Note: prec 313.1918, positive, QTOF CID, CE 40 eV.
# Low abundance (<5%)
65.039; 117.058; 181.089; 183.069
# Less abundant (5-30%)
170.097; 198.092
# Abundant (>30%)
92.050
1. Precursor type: [M+H]+
2. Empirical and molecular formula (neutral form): C19H24N2O2
3. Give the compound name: [(3S,4S)-4-methyl-1-({4-[(pyridin-2-yl)methoxy]phenyl}methyl)pyrrolidin-3-yl]methanol
4. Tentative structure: CC1CN(Cc2ccc(OCc3ccccn3)cc2)CC1CO
